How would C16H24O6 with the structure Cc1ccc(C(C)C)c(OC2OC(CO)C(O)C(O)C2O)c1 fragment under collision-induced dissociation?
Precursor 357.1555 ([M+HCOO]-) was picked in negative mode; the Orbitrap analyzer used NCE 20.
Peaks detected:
strong (>30%): 44.9978 [CHO2-]
medium (5-30%): 161.0456 [C6H9O5-] 149.0972 [C10H13O-]
